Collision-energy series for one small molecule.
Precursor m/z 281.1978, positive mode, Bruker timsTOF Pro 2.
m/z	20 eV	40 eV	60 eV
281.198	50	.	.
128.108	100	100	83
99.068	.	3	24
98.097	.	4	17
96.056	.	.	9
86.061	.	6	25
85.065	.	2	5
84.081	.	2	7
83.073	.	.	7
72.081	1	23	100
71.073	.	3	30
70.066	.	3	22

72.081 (C4H10N+) becomes the base peak at high energy, while 128.108 (C7H14NO+) holds that role at low energy.
ADDUCT	[M+H]+
FRAGMENTS	128.108 C7H14NO+; 98.097 C6H12N+; 86.061 C4H8NO+; 72.081 C4H10N+; 71.073 C4H9N+; 70.066 C4H8N+
FORMULA	C14H24N4O2
SMILES	N1(CC(=O)N=c2cc[nH]n2CCC)CCOCC(C)C1
